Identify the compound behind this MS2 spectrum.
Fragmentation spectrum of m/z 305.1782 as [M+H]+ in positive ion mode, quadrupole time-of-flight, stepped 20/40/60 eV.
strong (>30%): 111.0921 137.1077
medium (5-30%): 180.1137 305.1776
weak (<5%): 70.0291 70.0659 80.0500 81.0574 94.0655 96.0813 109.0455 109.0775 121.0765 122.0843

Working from [M+H]+: M = 305.1782 - 1.0073 = 304.1709 Da.
A 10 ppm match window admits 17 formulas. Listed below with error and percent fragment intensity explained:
C13H22F2N4O2 -0.5 ppm, 100%
C14H26FN2O2P -2.2 ppm, 100%
C16H21FN4O +3.2 ppm, 100%
C13H25FN4OS -7.8 ppm, 100%
C9H18F2N10 +8.3 ppm, 100%
Tied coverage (C16H21FN4O / C9H18F2N10). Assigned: C16H21FN4O | +3.2 ppm | RDBE 8
Peak-by-peak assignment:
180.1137 C9H14N3O+, loss of C7H8FN
137.1077 C8H13N2+, loss of C8H9FN2O
122.0843 C7H10N2+, loss of C9H12FN2O
111.0921 C6H11N2+, loss of C10H11FN2O
Which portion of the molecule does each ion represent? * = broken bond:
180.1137 *C(=O)NC(C)c1c(C)nn(C)c1C
137.1077 *C(C)c1c(C)nn(C)c1C
111.0921 *c1c(C)nn(C)c1C
The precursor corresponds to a C16H21FN4O species with structure Cc1nn(C)c(C)c1C(C)NC(=O)NCc1cccc(F)c1.
